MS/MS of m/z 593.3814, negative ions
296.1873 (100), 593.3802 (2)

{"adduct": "[2M-H]-", "neutral_mass": "297.1940", "formula": "C16H27NO4", "fragments": "296.1873 C16H26NO4-", "instrument": "Bruker timsTOF Pro 2", "collision_energy": "20 eV", "ccs": "257.2"}
